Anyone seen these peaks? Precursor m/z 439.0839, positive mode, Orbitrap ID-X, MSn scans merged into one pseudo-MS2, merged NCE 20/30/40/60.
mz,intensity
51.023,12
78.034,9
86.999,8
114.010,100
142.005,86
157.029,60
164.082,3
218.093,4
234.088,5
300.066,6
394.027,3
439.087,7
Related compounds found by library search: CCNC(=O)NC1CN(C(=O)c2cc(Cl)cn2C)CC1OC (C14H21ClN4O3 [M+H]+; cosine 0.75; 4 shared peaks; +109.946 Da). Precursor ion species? [M+H]+. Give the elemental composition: C18H19ClN4O5S. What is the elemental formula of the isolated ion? C18H20ClN4O5S+. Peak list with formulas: 142.005 C6H5ClNO+; 114.010 C5H5ClN+; 51.023 C4H3+. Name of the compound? 5-{4-[(5-CHLORO-2-METHOXYPHENYL)SULFAMOYL]-5-METHYLFURAN-2-YL}-N,N-DIMETHYL-1H-PYRAZOLE-4-CARBOXAMIDE. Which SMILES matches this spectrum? COc1ccc(Cl)cc1NS(=O)(=O)c1cc(-c2[nH]ncc2C(=O)N(C)C)oc1C.
